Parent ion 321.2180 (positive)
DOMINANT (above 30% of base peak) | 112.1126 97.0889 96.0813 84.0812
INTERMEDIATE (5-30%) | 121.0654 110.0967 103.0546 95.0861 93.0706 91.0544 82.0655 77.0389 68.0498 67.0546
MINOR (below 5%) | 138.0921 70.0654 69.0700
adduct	[M+H]+
formula	C18H28N2O3
fragments	112.1126 C7H14N+; 97.0889 C6H11N+; 96.0813 C6H10N+; 95.0861 C7H11+; 84.0812 C5H10N+
diagnostic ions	91.0544 = benzyl/tropylium, 77.0389 = phenyl
smiles	CCOc1cccc(CCNC(=O)N2CCCC2C(C)(C)O)c1
instrument	Bruker timsTOF Pro 2
collision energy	60 eV
ccs	174.2
